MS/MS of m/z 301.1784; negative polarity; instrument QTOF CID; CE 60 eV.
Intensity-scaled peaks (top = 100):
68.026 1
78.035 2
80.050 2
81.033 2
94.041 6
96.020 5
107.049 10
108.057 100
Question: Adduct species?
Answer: [M-H]-
Question: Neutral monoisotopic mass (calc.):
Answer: 302.1855
Question: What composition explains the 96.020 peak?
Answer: C3H2N3O-
Question: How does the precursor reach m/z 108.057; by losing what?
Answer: C10H15N3O
Question: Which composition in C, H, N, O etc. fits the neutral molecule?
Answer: C15H22N6O
Question: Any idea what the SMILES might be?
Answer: CN(C)c1ccncc1CNCC1CCC(c2ncn[nH]2)O1
